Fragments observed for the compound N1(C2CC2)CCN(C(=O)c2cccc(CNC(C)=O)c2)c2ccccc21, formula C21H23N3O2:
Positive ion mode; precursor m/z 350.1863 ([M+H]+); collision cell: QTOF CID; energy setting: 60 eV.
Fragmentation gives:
{"data": [[77.0395, 18.2], [79.0551, 21.2], [89.0393, 4.8], [103.0548, 5.0], [106.0658, 100.0], [107.0500, 5.2], [131.0498, 2.4], [133.0521, 2.3], [134.0607, 25.0], [173.1078, 10.4], [176.0710, 11.4]]}
CCS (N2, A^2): 177.6
